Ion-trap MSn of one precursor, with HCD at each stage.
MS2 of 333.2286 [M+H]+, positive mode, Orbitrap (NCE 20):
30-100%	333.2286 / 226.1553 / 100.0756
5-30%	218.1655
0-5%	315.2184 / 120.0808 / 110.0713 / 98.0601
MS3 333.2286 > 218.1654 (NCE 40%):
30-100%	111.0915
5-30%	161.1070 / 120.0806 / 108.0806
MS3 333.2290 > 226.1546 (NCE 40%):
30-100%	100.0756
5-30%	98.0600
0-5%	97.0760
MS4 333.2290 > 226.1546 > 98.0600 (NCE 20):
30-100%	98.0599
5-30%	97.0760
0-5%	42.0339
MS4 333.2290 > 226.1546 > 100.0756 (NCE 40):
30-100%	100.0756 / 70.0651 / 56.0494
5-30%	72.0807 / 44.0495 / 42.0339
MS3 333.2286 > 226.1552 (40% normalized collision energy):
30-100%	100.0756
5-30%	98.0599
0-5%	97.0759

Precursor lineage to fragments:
C18H29N4O2+ -(C5H9NO2)-> C13H20N3+
C18H29N4O2+ -(C7H9N)-> C11H20N3O2+ -(C6H12N2O)-> C5H8NO+
C18H29N4O2+ -(C7H9N)-> C11H20N3O2+ -(C6H10N2O)-> C5H10NO+
formula	C18H28N4O2
smiles	Cc1cccc(CCN2CCN(C(=O)CN3CCOCC3)CC2)n1
